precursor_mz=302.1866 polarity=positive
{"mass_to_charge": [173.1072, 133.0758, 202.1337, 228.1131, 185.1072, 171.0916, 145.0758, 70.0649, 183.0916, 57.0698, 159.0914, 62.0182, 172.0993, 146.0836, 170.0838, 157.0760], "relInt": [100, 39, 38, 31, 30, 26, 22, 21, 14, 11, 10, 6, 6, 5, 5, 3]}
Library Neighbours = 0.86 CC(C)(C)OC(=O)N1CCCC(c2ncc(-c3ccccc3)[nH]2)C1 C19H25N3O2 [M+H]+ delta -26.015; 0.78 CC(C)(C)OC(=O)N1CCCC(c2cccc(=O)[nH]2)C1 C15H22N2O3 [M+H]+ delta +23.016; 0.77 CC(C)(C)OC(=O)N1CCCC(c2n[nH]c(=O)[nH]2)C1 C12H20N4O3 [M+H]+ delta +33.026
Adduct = [M+H]+
Candidate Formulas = C9H25ClFN7O (0.0 ppm), C17H23N3O2 (+1.0 ppm), C12H26F3N3S (-2.1 ppm), C12H24ClN7 (+3.8 ppm); 9 CHNOPSFCl formulas within 5 ppm
Formula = C17H23N3O2
Smiles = c1cccc2nc(C3CCN(C(=O)OC(C)(C)C)C3)n(C)c12
Instrument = Orbitrap ID-X
Collision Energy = NCE 60%
